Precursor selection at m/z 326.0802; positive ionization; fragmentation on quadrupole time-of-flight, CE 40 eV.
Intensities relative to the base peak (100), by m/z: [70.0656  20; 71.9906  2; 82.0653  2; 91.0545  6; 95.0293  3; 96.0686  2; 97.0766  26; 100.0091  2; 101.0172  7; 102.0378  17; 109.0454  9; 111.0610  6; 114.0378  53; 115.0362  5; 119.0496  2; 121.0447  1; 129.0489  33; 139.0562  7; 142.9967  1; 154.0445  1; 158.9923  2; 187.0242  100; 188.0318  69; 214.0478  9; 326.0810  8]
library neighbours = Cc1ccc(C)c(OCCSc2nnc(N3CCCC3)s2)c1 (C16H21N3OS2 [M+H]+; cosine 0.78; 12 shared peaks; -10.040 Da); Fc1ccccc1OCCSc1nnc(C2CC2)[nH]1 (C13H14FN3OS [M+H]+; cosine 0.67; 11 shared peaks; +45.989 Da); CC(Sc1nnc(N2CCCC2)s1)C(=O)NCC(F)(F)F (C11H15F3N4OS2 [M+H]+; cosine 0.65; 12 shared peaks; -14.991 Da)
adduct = [M+H]+
formula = C14H16FN3OS2
fragments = 139.0562 C8H8FO+; 111.0610 C7H8F+; 109.0454 C7H6F+; 91.0545 C7H7+; 70.0656 C4H8N+
smiles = Fc1ccc(OCCSc2nnc(N3CCCC3)s2)cc1
